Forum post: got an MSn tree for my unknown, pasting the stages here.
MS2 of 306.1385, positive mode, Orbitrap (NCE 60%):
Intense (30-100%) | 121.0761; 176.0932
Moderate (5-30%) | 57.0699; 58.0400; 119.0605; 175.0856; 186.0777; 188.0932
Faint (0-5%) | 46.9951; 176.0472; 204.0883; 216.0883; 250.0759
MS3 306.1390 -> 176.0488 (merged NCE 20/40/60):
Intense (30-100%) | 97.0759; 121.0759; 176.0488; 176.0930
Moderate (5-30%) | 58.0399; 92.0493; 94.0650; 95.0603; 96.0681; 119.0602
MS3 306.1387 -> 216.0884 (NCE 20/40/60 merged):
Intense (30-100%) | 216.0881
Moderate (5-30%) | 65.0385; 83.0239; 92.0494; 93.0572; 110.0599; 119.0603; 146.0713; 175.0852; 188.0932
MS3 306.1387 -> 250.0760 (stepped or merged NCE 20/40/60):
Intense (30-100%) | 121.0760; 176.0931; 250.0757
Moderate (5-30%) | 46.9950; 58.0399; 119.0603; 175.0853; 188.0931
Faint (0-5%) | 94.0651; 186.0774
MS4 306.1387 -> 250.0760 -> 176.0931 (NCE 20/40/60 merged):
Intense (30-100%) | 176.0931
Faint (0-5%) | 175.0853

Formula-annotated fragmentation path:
C14H20N5OS+ -(C4H10S)-> C10H10N5O+
C14H20N5OS+ -(C4H8)-> C10H12N5OS+ -(C2H2OS)-> C8H10N5+
ADDUCT: [M+H]+
FORMULA: C14H19N5OS
SMILES: Cc1cccc(-c2nc(NC(=O)CSC(C)(C)C)n[nH]2)n1
